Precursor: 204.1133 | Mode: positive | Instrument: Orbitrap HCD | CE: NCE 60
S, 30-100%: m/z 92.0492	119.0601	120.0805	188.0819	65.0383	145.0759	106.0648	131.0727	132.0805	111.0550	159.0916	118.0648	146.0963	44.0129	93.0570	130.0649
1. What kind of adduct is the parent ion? [M+H]+
2. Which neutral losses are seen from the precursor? CH3NO (formamide (or NH3 + CO)) to 159.0916
3. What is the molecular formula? C11H13N3O
4. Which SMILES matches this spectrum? CC1CC(=O)NN=C1c1ccc(N)cc1
